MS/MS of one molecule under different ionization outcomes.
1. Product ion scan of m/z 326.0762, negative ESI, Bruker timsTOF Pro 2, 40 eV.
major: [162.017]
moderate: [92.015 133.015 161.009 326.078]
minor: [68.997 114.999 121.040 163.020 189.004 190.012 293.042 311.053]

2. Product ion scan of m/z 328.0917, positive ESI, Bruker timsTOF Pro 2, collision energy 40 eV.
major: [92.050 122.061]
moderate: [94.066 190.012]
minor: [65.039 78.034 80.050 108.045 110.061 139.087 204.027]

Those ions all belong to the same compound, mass 327.0835 from 326.0762 as [M-H]-; 327.0844 from 328.0917 as [M+H]+.
Candidate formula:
C14H12F3N3O3
Annotate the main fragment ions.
from the [M+H]+ precursor, 190.012 C7H3F3NO2+, 122.061 C7H8NO+, 110.061 C6H8NO+, 108.045 C6H6NO+, 94.066 C6H8N+
Structure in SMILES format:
COc1ncccc1CNC(=O)c1ccc(C(F)(F)F)[nH]c1=O
